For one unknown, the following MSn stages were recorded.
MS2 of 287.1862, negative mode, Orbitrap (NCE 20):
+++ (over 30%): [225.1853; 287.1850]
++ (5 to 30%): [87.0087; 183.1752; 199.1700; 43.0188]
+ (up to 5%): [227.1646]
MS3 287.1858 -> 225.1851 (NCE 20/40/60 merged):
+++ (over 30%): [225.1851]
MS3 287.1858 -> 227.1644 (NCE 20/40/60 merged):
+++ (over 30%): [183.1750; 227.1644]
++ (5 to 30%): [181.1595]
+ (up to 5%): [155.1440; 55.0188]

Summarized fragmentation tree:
C15H27O5- -(CH2O3)-> C14H25O2-
C15H27O5- -(C2H4O2)-> C13H23O3-
1. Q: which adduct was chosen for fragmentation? [M-H]-
2. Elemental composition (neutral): C15H28O5
3. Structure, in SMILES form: CCCCCCCCCCC(C(=O)O)C(O)CC(=O)O
